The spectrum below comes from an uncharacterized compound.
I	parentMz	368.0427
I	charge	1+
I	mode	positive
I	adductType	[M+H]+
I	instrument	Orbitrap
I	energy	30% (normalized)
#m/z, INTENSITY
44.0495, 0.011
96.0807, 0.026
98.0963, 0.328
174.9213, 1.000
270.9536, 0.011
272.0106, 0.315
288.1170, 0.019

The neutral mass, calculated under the [M+H]+ assumption, is 368.0427 - 1.0073 = 367.0354 Da.
The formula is C15H18BrN3OS (+0.1 ppm, RDBE 8).
Interpreting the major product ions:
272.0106 C11H15BrNS+, loss of C4H4N2O
174.9213 C5H4BrS+, loss of C10H15N3O
98.0963 C6H12N+, loss of C9H7BrN2OS
Which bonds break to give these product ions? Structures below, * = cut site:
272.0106 *CC1CCCN(Cc2ccc(Br)s2)C1
174.9213 *Cc1ccc(Br)s1
Confirmed: Brc1ccc(CN2CCCC(COc3ncccn3)C2)s1 (C15H18BrN3OS).
